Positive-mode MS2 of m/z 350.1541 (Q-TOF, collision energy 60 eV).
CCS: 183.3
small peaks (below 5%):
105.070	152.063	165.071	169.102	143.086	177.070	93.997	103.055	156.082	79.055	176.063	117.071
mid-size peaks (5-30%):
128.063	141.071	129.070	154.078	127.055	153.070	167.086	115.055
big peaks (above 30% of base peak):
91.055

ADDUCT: [M+H]+
FORMULA: C17H23N3O3S
SMILES: CNS(=O)(=O)CCNC(=O)N1C2C=C(c3ccccc3)CC1CC2
